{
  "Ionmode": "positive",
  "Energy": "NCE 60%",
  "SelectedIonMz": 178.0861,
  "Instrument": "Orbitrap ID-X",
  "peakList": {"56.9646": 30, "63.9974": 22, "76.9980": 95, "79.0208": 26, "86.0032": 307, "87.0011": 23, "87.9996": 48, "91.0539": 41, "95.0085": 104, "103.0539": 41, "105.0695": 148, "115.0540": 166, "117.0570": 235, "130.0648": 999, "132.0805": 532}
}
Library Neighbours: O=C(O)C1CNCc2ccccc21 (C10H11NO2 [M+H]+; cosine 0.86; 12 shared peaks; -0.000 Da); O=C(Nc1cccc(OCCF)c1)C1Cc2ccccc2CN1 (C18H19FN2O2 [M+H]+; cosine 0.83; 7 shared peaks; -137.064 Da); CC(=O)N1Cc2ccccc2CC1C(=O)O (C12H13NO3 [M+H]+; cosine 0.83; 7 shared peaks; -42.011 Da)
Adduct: [M+H]+
Neutral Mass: 177.0790
Formula: C10H11NO2
Fragments: 132.0805 C9H10N+, 130.0648 C9H8N+, 117.0570 C8H7N+, 115.0540 C9H7+, 105.0695 C8H9+
Diagnostic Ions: 91.0539 = benzyl/tropylium
Class: Organoheterocyclic compounds / Tetrahydroisoquinolines
Name: (1)-1,2,3,4-Tetrahydroisoquinoline-3-carboxylic acid
Smiles: O=C(O)C1Cc2ccccc2CN1
